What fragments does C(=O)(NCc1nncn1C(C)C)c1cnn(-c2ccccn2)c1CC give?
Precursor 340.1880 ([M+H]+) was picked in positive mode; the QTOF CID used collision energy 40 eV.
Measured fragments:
peaks = [(200.0824,1.00,"C11H10N3O+"),(173.0718,0.04),(172.0875,0.16,"C10H10N3+"),(157.0640,0.02),(155.0610,0.07,"C10H7N2+"),(145.0765,0.14),(144.0809,0.02),(131.0609,0.03),(78.0339,0.04,"C5H4N+")]
CCS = 188.4
